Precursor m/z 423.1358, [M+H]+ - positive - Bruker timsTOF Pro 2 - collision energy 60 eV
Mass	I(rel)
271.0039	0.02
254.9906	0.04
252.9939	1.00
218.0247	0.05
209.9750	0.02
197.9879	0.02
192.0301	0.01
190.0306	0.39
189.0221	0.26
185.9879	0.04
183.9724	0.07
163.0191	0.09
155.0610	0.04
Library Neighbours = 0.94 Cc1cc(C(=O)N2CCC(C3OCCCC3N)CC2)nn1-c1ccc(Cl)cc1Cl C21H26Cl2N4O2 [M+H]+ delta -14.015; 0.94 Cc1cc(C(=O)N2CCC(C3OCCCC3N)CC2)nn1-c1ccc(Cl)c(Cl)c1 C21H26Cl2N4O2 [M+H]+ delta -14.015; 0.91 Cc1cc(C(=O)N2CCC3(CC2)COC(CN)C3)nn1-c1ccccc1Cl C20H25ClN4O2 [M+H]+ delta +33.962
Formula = C20H24Cl2N4O2
Precursor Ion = C20H25Cl2N4O2+
Smiles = Cc1cc(C(=O)N2CCC3(CC2)COC(CN)C3)nn1-c1ccc(Cl)cc1Cl
